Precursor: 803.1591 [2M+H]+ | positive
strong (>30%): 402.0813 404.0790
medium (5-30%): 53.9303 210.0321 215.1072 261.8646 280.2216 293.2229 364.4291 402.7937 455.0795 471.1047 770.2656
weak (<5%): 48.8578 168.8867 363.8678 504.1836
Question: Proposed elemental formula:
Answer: C17H15ClF3N3O3
Question: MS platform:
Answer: Bruker timsTOF Pro 2
Question: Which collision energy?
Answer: 20 eV
Question: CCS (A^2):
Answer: 245.1
